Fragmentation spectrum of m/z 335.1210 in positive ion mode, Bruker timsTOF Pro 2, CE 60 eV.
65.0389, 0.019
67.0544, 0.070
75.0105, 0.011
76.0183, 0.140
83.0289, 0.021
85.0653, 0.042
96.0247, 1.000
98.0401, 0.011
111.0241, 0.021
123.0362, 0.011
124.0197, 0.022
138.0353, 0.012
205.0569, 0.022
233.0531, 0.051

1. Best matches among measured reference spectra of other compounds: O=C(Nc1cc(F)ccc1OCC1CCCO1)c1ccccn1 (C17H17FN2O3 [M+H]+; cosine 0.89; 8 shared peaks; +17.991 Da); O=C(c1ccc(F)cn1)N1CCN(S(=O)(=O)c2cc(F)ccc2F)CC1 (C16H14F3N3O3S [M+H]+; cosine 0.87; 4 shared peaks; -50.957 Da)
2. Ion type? [M+H]+
3. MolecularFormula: C17H16F2N2O3
4. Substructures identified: amide; benzene ring; pyridine; aryl fluoride
5. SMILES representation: c1nc(C(=O)Nc2cc(F)ccc2OCC2CCCO2)ccc1F
